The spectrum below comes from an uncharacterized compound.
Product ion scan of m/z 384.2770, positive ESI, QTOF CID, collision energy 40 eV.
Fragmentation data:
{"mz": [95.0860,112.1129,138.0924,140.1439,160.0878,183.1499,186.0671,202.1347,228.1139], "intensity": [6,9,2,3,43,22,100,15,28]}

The [M+H]+ assignment implies a neutral mass of 384.2770 - 1.0073 = 383.2697 Da.
My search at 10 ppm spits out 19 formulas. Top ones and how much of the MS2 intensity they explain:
C19H34FN5O2 +0.2 ppm, 18%
C14H35ClFN9 +2.4 ppm, 71%
C22H33N5O +3.2 ppm, 100%
C17H33F4N5 +6.6 ppm, 74%
C14H32F3N9 -9.3 ppm, 18%
The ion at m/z 138.0924 discriminates the candidates: C22H33N5O gives C8H12NO+, while C17H33F4N5 offers no subformula.
Scoring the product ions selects C22H33N5O (mass error +3.2 ppm, RDBE 9).
Can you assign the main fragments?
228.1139 C13H14N3O+, loss of C9H20N2
202.1347 C12H16N3+, loss of C10H18N2O
186.0671 C10H8N3O+, loss of C12H26N2
183.1499 C10H19N2O+, loss of C12H15N3
160.0878 C9H10N3+, loss of C13H24N2O
112.1129 C7H14N+, loss of C15H20N4O
95.0860 C7H11+, loss of C15H23N5O
Compound: N(C)(C)CC1CCC(NC(=O)Nc2cc(-c3ccccc3)nn2C(C)C)CC1; Formula: C22H33N5O
